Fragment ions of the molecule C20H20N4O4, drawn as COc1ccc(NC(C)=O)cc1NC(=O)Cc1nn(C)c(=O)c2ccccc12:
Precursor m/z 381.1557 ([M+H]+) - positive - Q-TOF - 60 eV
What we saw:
m/z (Th)	intensity %	assignment
91.0556	25	C7H7+
103.0561	11
107.0617	42	C6H7N2+
108.0447	16
108.0688	34	C6H8N2+
116.0510	27	C8H6N+
118.0421	8
118.0652	8	C8H8N+
122.0622	9	C7H8NO+
124.0638	37
128.0494	14
139.0873	31	C7H11N2O+
144.0449	19	C9H6NO+
145.0524	40
146.0610	100	C9H8NO+
155.0618	31	C10H7N2+
166.0754	8	C8H10N2O2+
173.0716	36	C10H9N2O+
201.0684	28
Collision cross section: 185.0
